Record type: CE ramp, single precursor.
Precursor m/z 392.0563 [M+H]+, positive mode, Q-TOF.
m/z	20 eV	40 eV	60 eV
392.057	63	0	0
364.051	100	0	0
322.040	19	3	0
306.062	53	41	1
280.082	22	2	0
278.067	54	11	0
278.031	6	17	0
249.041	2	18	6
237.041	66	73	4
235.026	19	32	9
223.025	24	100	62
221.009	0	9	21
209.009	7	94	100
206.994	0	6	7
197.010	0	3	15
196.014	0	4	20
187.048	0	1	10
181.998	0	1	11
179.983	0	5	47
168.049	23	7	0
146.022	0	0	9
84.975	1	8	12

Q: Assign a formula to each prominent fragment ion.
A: 306.062 C13H10F2N5S+; 280.082 C11H14ClF3N3+; 249.041 C10H9ClF3N2+; 223.025 C8H7ClF3N2+; 221.009 C8H5ClF3N2+; 209.009 C7H5ClF3N2+; 187.048 C8H6F3N2+; 181.998 C6H4ClF3N+
Q: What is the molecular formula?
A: C14H13ClF3N5OS
Q: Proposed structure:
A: O=C(c1cnns1)N1CCCN(c2ncc(C(F)(F)F)cc2Cl)CC1
